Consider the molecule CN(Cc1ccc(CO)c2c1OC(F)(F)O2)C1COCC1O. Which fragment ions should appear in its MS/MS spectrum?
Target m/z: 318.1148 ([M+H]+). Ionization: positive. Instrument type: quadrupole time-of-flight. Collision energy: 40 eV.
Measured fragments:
Major [> 30 %] | 201.036 [C9H7F2O3+],181.030 [C9H6FO3+],107.050 [C7H7O+],79.055 [C6H7+],77.039 [C6H5+]
Moderate [5–30 %] | 152.027 [C8H5FO2+],135.044 [C8H7O2+]
Minor [≤ 5 %] | 117.034 [C8H5O+],109.045,89.039 [C7H5+],81.034 [C5H5O+]
Collision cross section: 170.0
